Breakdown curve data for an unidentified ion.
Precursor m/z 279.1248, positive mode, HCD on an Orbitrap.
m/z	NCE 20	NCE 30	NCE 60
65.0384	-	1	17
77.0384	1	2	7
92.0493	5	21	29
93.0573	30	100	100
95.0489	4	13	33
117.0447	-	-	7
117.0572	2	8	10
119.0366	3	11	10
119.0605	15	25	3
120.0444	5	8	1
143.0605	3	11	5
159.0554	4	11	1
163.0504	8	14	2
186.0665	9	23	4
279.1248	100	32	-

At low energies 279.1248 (C16H15N4O+) dominates the spectrum; 93.0573 (C6H7N+) does so at high energies.
1. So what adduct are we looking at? [M+H]+
2. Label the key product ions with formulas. 186.0665 C10H8N3O+, 159.0554 C9H7N2O+, 143.0605 C9H7N2+, 119.0605 C7H7N2+, 119.0366 C7H5NO+, 93.0573 C6H7N+, 92.0493 C6H6N+
3. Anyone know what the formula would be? C16H14N4O
4. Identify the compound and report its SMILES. CC1=NN(c2ccccc2)C(=O)C1N=Nc1ccccc1
